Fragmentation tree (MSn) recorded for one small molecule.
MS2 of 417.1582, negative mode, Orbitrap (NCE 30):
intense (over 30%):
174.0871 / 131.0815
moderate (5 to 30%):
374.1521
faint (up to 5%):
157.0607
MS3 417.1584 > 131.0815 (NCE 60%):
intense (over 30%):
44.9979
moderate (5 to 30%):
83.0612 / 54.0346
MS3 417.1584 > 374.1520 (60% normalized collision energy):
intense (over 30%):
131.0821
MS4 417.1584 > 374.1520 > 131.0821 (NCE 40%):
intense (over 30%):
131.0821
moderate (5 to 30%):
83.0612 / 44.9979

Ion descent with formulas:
C20H25N4O4S- -(CHNO)-> C19H24N3O3S- -(C14H13NOS)-> C5H11N2O2-
{"adduct": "[M-H]-", "formula": "C20H26N4O4S", "smiles": "n1c(CC(=O)NC(CCCNC(N)=O)C(=O)O)csc1-c1ccc(C(C)C)cc1", "name": "(2R)-5-(carbamoylamino)-2-(2-{2-[4-(propan-2-yl)phenyl]-1,3-thiazol-4-yl}acetamido)pentanoic acid"}
